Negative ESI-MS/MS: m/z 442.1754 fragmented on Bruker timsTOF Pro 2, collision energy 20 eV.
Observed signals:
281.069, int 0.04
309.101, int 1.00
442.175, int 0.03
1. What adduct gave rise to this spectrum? [M+HCOO]-
2. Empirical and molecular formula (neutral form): C19H28ClN3O4
3. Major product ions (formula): 309.101 C15H18ClN2O3-, 281.069 C13H14ClN2O3-
4. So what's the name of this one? N-[(4-chloro-2-ethoxyphenyl)methyl]-3-[(dimethylcarbamoyl)methyl]-3-hydroxypiperidine-1-carboxamide
5. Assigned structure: C1N(C(=O)NCc2ccc(Cl)cc2OCC)CCCC1(O)CC(=O)N(C)C
